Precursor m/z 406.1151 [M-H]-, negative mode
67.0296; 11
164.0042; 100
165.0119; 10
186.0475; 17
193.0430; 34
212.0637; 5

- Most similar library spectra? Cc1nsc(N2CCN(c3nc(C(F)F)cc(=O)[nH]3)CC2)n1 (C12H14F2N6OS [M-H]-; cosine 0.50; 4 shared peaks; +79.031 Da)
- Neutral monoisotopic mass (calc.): 407.1228
- Formulas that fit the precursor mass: C11H27FN5O4PS2 (-0.6 ppm), C18H19F2N5O2S (-0.9 ppm), C20H17N5O5 (-1.5 ppm); 80 CHNOPSFCl formulas within 5 ppm
- From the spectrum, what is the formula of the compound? C18H19F2N5O2S
- Which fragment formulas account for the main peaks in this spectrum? 212.0637 C9H8F2N3O-; 67.0296 C3H3N2-
- Top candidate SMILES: CCOc1cccc2sc(N3CCN(c4nc(C(F)F)cc(=O)[nH]4)CC3)nc12
- Instrument: Orbitrap ID-X
- Energy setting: NCE 60%
